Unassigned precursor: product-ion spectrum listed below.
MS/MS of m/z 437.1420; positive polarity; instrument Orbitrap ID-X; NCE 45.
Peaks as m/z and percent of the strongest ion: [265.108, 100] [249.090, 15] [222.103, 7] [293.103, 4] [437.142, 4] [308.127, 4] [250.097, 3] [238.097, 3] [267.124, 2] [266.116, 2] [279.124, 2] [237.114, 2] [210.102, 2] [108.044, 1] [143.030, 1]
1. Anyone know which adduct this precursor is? [M+H]+
2. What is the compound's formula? C23H18F2N4O3
3. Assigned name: 6-[2-(3,4-difluorophenoxy)acetyl]-2-phenyl-5,6,7,8-tetrahydropyrazolo[1,5-a]pyrido[3,4-d]pyrimidin-9(1H)-one
4. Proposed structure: O=C(COc1ccc(F)c(F)c1)N1CCc2c(nc3cc(-c4ccccc4)[nH]n3c2=O)C1
